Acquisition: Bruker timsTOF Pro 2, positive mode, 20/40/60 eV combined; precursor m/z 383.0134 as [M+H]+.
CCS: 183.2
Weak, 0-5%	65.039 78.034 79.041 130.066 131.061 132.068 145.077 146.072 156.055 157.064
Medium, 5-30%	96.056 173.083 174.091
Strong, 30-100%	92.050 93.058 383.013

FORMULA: C15H12Cl2N4O2S
SMILES: c1cc(NS(=O)(=O)c2cc(Cl)cc(Cl)c2)nn1Cc1ccccn1
